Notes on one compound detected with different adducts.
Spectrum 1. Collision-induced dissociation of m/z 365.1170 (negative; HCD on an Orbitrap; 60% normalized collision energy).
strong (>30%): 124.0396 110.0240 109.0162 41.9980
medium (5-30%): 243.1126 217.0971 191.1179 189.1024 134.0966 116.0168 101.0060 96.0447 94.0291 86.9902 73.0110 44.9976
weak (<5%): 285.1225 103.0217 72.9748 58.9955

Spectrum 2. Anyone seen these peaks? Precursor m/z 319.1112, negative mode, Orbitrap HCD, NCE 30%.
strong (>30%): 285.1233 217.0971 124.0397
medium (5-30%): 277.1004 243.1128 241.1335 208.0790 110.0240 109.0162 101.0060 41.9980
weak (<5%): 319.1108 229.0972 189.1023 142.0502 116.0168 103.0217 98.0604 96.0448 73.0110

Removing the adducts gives 320.1188 from 365.1170 as [M+HCOO]-; 320.1185 from 319.1112 as [M-H]-.
Question: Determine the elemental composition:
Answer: C16H20N2O3S
Question: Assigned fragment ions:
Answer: from the [M+HCOO]- precursor, 189.1024 C11H13N2O-, 124.0396 C6H6NO2-, 110.0240 C5H4NO2-, 109.0162 C5H3NO2-, 41.9980 CNO-
Question: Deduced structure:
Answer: Cc1cc(C)c(NC(=O)CN2C(=O)CSC(C)C2=O)c(C)c1
